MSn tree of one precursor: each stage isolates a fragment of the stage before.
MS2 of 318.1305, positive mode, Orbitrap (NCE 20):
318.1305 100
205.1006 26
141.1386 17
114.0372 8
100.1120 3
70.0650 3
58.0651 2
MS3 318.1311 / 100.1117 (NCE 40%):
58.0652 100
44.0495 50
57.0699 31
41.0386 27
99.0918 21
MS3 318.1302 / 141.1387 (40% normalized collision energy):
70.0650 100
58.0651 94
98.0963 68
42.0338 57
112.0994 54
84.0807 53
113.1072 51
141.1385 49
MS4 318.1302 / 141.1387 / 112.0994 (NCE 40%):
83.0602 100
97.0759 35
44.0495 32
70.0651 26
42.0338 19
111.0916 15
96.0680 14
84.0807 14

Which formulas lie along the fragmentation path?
C13H24N3O2S2+, minus C7H10N2O2S2 gives C6H14N+
C13H24N3O2S2+, minus C5H7NO2S2 gives C8H17N2+, minus C2H5 gives C6H12N2+
The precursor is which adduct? [M+H]+
Molecular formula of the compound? C13H23N3O2S2
Which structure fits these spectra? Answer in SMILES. C(C)C1CN(C)CCCN1S(=O)(=O)c1nc(C)c(C)s1
